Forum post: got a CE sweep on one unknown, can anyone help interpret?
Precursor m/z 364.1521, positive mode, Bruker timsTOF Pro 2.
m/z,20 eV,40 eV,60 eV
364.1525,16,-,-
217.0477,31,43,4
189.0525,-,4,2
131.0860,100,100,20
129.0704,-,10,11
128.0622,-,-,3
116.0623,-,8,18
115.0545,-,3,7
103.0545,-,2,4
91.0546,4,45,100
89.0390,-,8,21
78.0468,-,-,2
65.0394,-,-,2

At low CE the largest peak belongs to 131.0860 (C10H11+); by high CE, 91.0546 (C7H7+) is largest.
Adduct	[M+H]+
Formula	C20H20F3NO2
Smiles	O=C(NC(c1ccccc1)C1CC1)c1ccc(COCC(F)(F)F)cc1
Name	N-[cyclopropyl(phenyl)methyl]-4-[(2,2,2-trifluoroethoxy)methyl]benzamide
